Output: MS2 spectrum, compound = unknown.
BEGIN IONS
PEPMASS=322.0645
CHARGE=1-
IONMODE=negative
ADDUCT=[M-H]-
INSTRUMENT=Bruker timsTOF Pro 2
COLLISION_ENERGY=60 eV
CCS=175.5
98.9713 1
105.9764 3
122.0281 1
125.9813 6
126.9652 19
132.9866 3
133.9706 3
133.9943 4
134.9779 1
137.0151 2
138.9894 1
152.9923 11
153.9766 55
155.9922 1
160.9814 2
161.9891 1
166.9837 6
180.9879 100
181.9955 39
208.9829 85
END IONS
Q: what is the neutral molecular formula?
C14H14FN3O3S
Structure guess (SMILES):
c1(NC(=O)CN2CCCC2=O)nc2c(OC)cc(F)cc2s1
